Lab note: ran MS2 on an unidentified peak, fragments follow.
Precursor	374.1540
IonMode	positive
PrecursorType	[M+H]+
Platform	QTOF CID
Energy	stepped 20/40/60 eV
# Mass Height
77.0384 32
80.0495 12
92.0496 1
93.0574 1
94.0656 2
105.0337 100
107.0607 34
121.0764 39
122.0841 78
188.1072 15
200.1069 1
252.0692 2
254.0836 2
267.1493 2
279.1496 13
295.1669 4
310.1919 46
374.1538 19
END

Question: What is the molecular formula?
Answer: C19H23N3O3S
Question: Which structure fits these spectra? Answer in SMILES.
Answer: CN(Cc1ccncc1)S(=O)(=O)C1CCCN(C(=O)c2ccccc2)C1
